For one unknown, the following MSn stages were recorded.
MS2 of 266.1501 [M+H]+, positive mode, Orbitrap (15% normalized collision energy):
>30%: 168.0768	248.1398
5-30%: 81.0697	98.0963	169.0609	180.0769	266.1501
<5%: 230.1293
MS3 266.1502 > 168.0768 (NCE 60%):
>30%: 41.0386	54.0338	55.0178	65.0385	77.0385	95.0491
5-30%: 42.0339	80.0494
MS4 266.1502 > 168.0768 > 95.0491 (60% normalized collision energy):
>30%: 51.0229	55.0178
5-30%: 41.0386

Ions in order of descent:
C13H20N3O3+ -(C6H10O)-> C7H10N3O2+ -(CH3N3O)-> C6H7O+
1. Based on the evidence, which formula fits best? C13H19N3O3
2. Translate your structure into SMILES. Cc1n[nH]c(=O)c(C(=O)NCC2CCCC2O)c1C
